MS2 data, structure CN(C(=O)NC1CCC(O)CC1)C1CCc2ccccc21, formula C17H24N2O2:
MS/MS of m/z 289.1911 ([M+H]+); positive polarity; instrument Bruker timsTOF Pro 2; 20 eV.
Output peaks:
strong (>30%): 117.0706 [C9H9+] 173.1292 [C8H17N2O2+] 289.1914 [C17H25N2O2+]
medium (5-30%): 98.0968 [C6H12N+] 155.1187 [C8H15N2O+]
weak (<5%): 75.0558 [C2H7N2O+]
